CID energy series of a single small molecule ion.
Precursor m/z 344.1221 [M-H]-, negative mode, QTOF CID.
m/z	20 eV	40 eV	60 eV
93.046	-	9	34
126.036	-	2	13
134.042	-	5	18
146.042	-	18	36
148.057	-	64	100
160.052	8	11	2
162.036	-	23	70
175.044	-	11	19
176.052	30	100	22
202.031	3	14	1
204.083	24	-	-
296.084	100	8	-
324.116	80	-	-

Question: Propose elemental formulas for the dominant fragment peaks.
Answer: 324.116 C18H15FN3O2-; 296.084 C16H11FN3O2-; 204.083 C12H11FNO-; 202.031 C11H5FNO2-; 176.052 C10H7FNO-; 175.044 C10H6FNO-; 162.036 C9H5FNO-; 160.052 C8H6N3O-
Question: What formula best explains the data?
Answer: C18H17F2N3O2
Question: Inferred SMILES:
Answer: O=C(CNC(=O)C1(c2ccc(F)cc2F)CCC1)Nc1cccnc1
Question: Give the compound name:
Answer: 2-{[1-(2,4-difluorophenyl)cyclobutyl]formamido}-N-(pyridin-3-yl)acetamide
